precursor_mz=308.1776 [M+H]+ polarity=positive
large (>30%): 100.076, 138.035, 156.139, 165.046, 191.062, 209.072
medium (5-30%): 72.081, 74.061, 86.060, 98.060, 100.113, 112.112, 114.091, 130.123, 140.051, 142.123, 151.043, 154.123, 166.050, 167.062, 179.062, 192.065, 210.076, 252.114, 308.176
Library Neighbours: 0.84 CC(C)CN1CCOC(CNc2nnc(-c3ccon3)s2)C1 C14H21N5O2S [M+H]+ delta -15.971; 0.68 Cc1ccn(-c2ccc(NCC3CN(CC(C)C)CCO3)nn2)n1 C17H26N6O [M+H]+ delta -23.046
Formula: C16H22FN3O2
Name: 5-fluoro-N-{[4-(2-methylpropyl)morpholin-2-yl]methyl}-1,3-benzoxazol-2-amine
Smiles: C1C(CNc2nc3cc(F)ccc3o2)OCCN1CC(C)C
Instrument: Bruker timsTOF Pro 2
Collision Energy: 40 eV
Ccs: 166.9
